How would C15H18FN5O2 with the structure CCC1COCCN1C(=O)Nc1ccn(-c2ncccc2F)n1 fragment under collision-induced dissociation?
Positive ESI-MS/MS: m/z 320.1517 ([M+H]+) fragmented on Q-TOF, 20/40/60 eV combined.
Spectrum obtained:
(96.0255, 6) [C5H3FN+]|(116.1081, 18) [C6H14NO+]|(122.0409, 3)|(134.0410, 4)|(135.0459, 5)|(149.0516, 13)|
(205.0531, 100) [C9H6FN4O+]|(320.1521, 38) [C15H19FN5O2+]
